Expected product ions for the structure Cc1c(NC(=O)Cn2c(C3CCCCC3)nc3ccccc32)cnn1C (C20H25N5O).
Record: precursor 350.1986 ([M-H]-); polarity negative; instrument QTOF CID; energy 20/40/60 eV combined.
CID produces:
m/z|int
131.061|4
169.077|6
197.109|27
198.116|24
199.124|30
211.124|3
213.140|14
239.120|7
350.199|100
Ion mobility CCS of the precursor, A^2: 193.0
